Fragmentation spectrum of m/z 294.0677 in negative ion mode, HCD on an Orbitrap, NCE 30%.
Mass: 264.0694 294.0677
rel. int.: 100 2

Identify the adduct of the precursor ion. [M-H]-. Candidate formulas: C11H11ClFN7 (+0.4 ppm), C6H16F3N5OS2 (+0.5 ppm), C16H10FN3O2 (-2.5 ppm), C17H14NO2P (-4.2 ppm), C9H15F2N5S2 (+4.3 ppm); 23 CHNOPSFCl formulas within 5 ppm. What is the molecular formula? C16H10FN3O2. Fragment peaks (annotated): 264.0694 C16H9FN2O-. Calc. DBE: 13. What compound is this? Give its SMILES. O=Nc1c(-c2c(O)[nH]c3ccc(F)cc23)[nH]c2ccccc12. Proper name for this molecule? 5'-fluoroindirubinoxime.
